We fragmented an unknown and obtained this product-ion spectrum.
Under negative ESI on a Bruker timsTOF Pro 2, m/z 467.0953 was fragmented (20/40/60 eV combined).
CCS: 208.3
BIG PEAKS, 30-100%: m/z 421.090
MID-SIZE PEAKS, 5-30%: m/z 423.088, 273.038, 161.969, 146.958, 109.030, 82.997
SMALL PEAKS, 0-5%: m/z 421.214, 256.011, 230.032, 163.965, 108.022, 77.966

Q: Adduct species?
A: [M+HCOO]-
Q: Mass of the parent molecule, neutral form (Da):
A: 422.0970
Q: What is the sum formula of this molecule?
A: C19H22N2O5S2
Q: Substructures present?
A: amide, sulfonamide, benzene ring, piperidine, thiophene
Q: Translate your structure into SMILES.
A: s1cccc1S(=O)(=O)N1CCC(C(=O)NCC2COc3ccccc3O2)CC1
